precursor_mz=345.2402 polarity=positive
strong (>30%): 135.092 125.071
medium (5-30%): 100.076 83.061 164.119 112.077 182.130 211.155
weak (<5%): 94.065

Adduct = [M+H]+
Formula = C18H28N6O
Fragments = 164.119 C9H14N3+; 135.092 C8H11N2+; 125.071 C6H9N2O+; 100.076 C5H10NO+; 83.061 C4H7N2+
Smiles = Cc1ncc(C(C)NCC2OCCN(C)C2c2cncn2C)c(C)n1
Instrument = Bruker timsTOF Pro 2
Collision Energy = 40 eV
Ccs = 179.3
